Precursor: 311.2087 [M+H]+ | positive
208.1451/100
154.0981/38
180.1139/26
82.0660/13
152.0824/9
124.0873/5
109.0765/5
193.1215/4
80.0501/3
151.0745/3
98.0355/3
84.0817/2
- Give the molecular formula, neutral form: C15H26N4O3
- Interpreted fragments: 208.1451 C11H18N3O+; 180.1139 C9H14N3O+; 154.0981 C7H12N3O+; 152.0824 C7H10N3O+; 124.0873 C6H10N3+; 109.0765 C6H9N2+; 82.0660 C5H8N+; 80.0501 C5H6N+
- Number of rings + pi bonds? 5
- Which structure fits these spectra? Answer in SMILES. CCOC(=O)N(C)C1CCN(c2noc(C(C)(C)C)n2)CC1
- MS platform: Bruker timsTOF Pro 2
- Energy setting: 40 eV
- CCS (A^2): 177.7
